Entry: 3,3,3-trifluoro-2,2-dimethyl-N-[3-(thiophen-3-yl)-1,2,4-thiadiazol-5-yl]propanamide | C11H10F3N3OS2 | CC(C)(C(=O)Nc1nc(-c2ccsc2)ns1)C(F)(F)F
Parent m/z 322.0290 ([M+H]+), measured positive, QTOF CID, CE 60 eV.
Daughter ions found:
>30% | 91.0358 [C4H5F2+]
5-30% | 71.0296 [C4H4F+]	108.9984	110.0062	141.9781
<5% | 111.0422 [C4H6F3+]	114.9676	138.0530 [C5H7F3N+]
